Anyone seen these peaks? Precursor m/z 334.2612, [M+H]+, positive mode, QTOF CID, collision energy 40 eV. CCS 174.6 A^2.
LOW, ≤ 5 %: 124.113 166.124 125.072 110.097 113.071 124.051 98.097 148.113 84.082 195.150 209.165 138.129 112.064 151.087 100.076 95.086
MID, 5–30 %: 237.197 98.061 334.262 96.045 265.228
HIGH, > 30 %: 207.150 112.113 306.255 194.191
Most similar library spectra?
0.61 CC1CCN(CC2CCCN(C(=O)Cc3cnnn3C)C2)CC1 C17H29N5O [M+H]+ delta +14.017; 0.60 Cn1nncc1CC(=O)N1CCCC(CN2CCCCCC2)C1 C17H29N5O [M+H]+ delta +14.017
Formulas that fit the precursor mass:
C16H36N3O2P (-1.8 ppm), C18H31N5O (+3.2 ppm), C17H35NO5 (+7.2 ppm); 7 CHNOPSFCl formulas within 10 ppm
Empirical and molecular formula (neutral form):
C18H31N5O
Which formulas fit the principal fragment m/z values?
207.150 C12H19N2O+, 194.191 C13H24N+, 112.113 C7H14N+
Translate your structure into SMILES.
C1CCCC(C)N1CCC1CCN(C(=O)Cc2cnnn2C)CC1
Name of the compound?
2-(1-methyl-1H-1,2,3-triazol-5-yl)-1-{4-[2-(2-methylpiperidin-1-yl)ethyl]piperidin-1-yl}ethan-1-one
